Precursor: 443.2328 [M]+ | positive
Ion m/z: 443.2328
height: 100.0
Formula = C28H31N2O3+
Instrument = Orbitrap ID-X
Collision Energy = 20% (normalized)
